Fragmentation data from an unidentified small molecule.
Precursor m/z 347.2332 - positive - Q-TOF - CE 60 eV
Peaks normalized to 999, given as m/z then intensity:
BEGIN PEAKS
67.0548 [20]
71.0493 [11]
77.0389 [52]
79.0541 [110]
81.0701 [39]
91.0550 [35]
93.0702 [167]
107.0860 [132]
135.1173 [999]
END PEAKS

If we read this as [M+H]+, the neutral should be 347.2332 - 1.0073 = 346.2259 Da.
Taking C20H30N2O3 from the 19 candidates at 10 ppm (+0.8 ppm error, RDBE 7).
Fragment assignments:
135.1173 C10H15+, loss of C10H16N2O3
107.0860 C8H11+, loss of C12H20N2O3
93.0702 C7H9+, loss of C13H22N2O3
81.0701 C6H9+, loss of C14H22N2O3
79.0541 C6H7+, loss of C14H24N2O3
Structural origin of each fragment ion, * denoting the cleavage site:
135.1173 *C12CC3CC(CC(C3)C1)C2
It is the C20H30N2O3 compound drawn as O=C(N1CCN(C(=O)C23CC4CC(CC(C4)C2)C3)CC1)C1(O)CCC1.
No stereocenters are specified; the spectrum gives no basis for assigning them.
